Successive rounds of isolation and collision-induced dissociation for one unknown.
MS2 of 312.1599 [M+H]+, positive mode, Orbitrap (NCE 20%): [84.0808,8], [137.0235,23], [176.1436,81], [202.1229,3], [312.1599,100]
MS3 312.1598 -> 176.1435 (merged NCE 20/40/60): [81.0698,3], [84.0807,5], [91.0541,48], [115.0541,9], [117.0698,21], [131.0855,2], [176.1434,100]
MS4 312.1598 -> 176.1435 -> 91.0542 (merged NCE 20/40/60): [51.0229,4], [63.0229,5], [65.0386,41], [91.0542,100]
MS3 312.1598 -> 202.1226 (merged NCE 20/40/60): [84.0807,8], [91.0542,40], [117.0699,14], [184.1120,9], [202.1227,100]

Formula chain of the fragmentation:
C19H22NO3+ -(C7H4O3)-> C12H18N+ -(C5H11N)-> C7H7+
C19H22NO3+ -(C6H6O2)-> C13H16NO+
1. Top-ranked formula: C19H21NO3
2. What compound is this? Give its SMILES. O=C(c1ccc(O)cc1O)N1CCCCC1Cc1ccccc1
